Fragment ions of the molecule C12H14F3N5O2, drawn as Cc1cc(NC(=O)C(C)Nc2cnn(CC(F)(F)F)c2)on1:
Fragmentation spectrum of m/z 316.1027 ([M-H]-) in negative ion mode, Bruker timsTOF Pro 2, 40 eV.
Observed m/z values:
68.997; 97 CF3- / 84.009; 71 / 92.025; 95 C4H2N3- / 97.041; 1000 C4H5N2O- / 108.058; 121 / 123.036; 55 / 134.035; 167 C6H4N3O- / 135.016; 59 / 145.056; 86 / 149.032; 73 C5H4F3N2- / 177.058; 55 / 235.079; 50
CCS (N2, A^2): 174.0
